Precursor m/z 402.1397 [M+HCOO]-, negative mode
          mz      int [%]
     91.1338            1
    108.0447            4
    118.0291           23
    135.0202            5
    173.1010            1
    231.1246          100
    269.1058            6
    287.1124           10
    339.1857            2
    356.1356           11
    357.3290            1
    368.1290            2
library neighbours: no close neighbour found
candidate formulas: C7H20ClF4N9O (-0.1 ppm), C15H18F3N5O2 (+0.7 ppm), C20H21ClFN3 (+1.9 ppm), C14H23ClF3N3O2 (-4.5 ppm), C12H19N7O6 (+5.1 ppm); 63 CHNOPSFCl formulas within 10 ppm
formula: C15H18F3N5O2
precursor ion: C16H19F3N5O4-
smiles: O=C1CN(C(=O)C2CCN(c3cnccn3)CC2)CN1CC(F)(F)F
instrument: Bruker timsTOF Pro 2
collision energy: stepped 20/40/60 eV
ccs: 200.4
